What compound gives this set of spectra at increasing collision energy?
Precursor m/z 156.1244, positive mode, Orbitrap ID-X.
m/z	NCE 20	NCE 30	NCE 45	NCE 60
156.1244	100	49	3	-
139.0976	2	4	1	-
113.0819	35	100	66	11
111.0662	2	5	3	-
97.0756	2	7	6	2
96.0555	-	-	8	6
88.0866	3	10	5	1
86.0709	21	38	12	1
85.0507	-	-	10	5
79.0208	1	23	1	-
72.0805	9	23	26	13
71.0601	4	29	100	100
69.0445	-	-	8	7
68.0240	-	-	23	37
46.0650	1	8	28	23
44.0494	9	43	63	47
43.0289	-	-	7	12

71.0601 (C3H7N2+) becomes the base peak at high energy, while 156.1244 (C6H14N5+) holds that role at low energy.
Q: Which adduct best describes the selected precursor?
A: [M+H]+
Q: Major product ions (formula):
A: 113.0819 C4H9N4+, 86.0709 C3H8N3+, 85.0507 C2H5N4+, 71.0601 C3H7N2+, 68.0240 C2H2N3+, 46.0650 C2H8N+, 44.0494 C2H6N+, 43.0289 CH3N2+
Q: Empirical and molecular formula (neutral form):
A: C6H13N5
Q: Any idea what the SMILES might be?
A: CC1N=C(N)NC(N(C)C)=N1
